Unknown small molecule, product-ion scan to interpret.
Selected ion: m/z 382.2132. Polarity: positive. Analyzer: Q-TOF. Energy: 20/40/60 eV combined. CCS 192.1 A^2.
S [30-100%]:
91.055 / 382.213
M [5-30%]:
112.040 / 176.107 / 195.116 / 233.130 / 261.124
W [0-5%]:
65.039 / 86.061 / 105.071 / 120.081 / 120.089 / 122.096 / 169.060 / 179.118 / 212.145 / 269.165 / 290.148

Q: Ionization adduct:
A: [M+H]+
Q: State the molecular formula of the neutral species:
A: C22H27N3O3
Q: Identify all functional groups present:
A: amide, tertiary amine, benzene ring, morpholine
Q: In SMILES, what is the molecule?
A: O=C(CNC(=O)C1CN(Cc2ccccc2)CCO1)NCCc1ccccc1
